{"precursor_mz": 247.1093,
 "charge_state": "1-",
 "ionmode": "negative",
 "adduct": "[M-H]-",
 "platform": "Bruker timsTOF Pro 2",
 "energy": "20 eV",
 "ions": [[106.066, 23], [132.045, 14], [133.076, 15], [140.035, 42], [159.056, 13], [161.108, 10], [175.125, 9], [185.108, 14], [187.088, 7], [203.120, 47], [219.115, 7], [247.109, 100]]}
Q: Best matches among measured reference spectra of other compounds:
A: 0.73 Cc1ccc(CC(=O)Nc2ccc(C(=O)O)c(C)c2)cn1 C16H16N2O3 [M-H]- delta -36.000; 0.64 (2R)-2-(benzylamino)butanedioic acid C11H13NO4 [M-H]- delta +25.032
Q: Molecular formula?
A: C13H16N2O3
Q: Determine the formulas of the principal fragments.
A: 203.120 C12H15N2O-, 185.108 C12H13N2-, 161.108 C10H13N2-, 159.056 C9H7N2O-, 140.035 C6H6NO3-, 133.076 C8H9N2-, 132.045 C8H6NO-, 106.066 C7H8N-
Q: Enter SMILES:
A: CCC(C(=O)O)N1CC(=O)Nc2ccccc2C1
Q: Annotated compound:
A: 2-(2-oxo-2,3,4,5-tetrahydro-1H-1,4-benzodiazepin-4-yl)butanoic acid
